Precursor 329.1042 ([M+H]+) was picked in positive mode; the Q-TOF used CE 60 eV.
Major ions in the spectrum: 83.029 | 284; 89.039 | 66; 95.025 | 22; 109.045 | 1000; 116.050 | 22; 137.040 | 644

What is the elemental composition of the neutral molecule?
C16H13FN4O3
SMILES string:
Cc1cccc(C(=O)N2CC(n3cc(C#N)c(=O)[nH]c3=O)C2)c1F
